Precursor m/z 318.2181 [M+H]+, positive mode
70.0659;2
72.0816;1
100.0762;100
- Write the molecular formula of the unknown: C18H27N3O2
- Peak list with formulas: 100.0762 C5H10NO+
- 2D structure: C1CN(CC(=O)N2CCN(CCc3ccccc3)CC2)CCO1
- Instrument: Bruker timsTOF Pro 2
- Which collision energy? 40 eV
- CCS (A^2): 186.0
